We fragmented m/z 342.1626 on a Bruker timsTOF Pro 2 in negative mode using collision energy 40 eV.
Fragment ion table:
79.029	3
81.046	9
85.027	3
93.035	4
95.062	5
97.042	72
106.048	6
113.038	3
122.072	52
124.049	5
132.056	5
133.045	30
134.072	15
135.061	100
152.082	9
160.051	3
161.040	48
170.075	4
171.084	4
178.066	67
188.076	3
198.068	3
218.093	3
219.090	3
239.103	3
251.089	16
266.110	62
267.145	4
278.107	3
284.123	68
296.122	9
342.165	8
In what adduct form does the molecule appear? [M-H]-. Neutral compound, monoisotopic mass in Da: 343.1696. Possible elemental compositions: C19H22FN3O2 (+0.8 ppm), C10H25N5O8 (-1.3 ppm), C15H18FN9 (+8.6 ppm); 42 CHNOPSFCl formulas within 10 ppm. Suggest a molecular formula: C19H22FN3O2. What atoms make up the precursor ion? C19H21FN3O2-. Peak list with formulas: 284.123 C16H15FN3O-; 266.110 C16H13FN3-; 135.061 C9H8F-. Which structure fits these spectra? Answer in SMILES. CCn1ccnc1C1OCCC1NC(=O)C1CC1c1ccc(F)cc1.
